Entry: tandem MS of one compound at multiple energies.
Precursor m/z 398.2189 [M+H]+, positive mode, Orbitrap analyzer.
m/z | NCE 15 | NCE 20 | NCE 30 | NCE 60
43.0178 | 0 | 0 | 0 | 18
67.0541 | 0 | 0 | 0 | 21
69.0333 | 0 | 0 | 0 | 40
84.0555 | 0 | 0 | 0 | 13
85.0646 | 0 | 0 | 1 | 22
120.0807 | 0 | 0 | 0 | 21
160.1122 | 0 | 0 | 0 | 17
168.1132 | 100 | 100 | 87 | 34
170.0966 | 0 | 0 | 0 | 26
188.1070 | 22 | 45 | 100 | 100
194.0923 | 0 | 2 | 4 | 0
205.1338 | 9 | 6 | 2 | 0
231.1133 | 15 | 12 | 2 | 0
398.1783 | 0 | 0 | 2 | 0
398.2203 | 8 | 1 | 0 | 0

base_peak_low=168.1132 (C8H14N3O+); base_peak_high=188.1070 (C12H14NO+)
FORMULA	C21H27N5O3
SMILES	O=C(Nc1cnn(CC2CCCO2)c1)NC(CN1CCCC1=O)c1ccccc1
